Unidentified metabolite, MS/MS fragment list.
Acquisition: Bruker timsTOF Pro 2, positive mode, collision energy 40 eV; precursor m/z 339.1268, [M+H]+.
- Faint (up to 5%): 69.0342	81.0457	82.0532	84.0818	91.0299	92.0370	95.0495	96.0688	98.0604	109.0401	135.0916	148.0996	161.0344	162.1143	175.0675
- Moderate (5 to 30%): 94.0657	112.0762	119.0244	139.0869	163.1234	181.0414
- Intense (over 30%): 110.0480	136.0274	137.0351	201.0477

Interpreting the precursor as [M+H]+ gives M = 339.1268 - 1.0073, i.e. 338.1195 Da.
Formula: C15H16F2N4O3, +1.4 ppm, RDBE 9 (one of 71 candidates at 10 ppm).
Fragment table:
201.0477 C8H7F2N2O2+, loss of C7H10N2O
137.0351 C6H5N2O2+, loss of C9H12F2N2O
119.0244 C6H3N2O+, loss of C9H14F2N2O2
110.0480 C5H6N2O+, loss of C10H11F2N2O2
94.0657 C6H8N+, loss of C9H9F2N3O3
Structural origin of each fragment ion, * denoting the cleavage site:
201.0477 *C(=O)Nc1cccnc1OCC(F)F
137.0351 *Oc1ncccc1NC(*)=O
119.0244 *C(=O)Nc1cccnc1*
110.0480 *Nc1cccnc1O*
We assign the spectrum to 3-(5-cyclopropyl-3-methyl-1,2-oxazol-4-yl)-1-[2-(2,2-difluoroethoxy)pyridin-3-yl]urea, formula C15H16F2N4O3, SMILES Cc1noc(C2CC2)c1NC(=O)Nc1cccnc1OCC(F)F.
